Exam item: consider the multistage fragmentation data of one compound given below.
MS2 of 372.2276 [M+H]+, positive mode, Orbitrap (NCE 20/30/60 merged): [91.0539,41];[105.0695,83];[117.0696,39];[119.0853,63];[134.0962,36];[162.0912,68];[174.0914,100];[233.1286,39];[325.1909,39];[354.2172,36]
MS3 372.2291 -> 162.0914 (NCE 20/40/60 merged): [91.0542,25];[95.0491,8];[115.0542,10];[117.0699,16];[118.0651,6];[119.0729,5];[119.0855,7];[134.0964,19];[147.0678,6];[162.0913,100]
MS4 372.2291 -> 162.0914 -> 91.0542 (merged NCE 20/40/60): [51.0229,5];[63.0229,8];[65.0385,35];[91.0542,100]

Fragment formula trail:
C21H30N3O3+ -(C11H18N2O2)-> C10H12NO+ -(C3H5NO)-> C7H7+
FORMULA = C21H29N3O3
SMILES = CC(=O)NCC12CC(C(=O)NCCc3ccccc3)(C1)C1(CCNCC1)O2
